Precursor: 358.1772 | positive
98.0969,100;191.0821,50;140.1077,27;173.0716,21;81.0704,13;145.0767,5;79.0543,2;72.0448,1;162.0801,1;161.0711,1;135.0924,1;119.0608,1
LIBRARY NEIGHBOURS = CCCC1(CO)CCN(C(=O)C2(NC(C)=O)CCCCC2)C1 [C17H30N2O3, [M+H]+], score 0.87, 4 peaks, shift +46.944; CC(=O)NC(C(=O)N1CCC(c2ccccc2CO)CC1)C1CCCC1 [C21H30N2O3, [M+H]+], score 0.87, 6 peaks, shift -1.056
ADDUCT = [M+H]+
NEUTRAL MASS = 357.1689
FORMULA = C19H23N3O4
FRAGMENTS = 191.0821 C10H11N2O2+, 140.1077 C8H14NO+, 98.0969 C6H12N+
SMILES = CC(=O)NC(C(=O)OCc1cc(=O)n2cc(C)ccc2n1)C1CCCC1
INSTRUMENT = Bruker timsTOF Pro 2
COLLISION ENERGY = 40 eV
CCS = 186.0
